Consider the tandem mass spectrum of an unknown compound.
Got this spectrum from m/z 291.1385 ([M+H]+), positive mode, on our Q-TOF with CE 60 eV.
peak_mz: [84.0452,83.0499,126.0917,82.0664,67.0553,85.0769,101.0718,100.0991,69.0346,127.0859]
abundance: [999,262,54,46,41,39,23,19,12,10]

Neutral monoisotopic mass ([M+H]+): 291.1385 - 1.0073 = 290.1312 Da
Of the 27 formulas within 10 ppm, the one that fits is C12H22N2O4S (+4.1 ppm, RDBE 3).
Interpretation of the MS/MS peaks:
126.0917 C7H12NO+, loss of C5H11NO3S
84.0452 C4H6NO+, loss of C8H17NO3S
83.0499 C5H7O+, loss of C7H16N2O3S
82.0664 C5H8N+, loss of C7H15NO4S
67.0553 C5H7+, loss of C7H16N2O4S
All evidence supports C12H22N2O4S with the connectivity C1(=O)CC(NS(=O)(=O)CC2CCOC2)CN1C(C)C.
